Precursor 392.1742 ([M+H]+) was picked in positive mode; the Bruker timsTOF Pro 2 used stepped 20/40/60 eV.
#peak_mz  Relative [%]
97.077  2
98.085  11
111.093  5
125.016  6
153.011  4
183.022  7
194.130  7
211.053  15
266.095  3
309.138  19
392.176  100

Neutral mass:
391.1663
Formula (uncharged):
C20H26ClN3O3
Major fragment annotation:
309.138 C16H22ClN2O2+, 211.053 C11H12ClO2+, 98.085 C5H10N2+
Key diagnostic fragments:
125.016 = chlorobenzyl
Substructure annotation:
tertiary amine, benzene ring, piperazine, aryl chloride
Identify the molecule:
1-[2-(9-chloro-3,4-dihydro-2H-1,5-benzodioxepin-7-yl)ethyl]-4-[(5-methyl-1,2-oxazol-3-yl)methyl]piperazine
Candidate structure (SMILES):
Cc1cc(CN2CCN(CCc3cc(Cl)c4c(c3)OCCCO4)CC2)no1
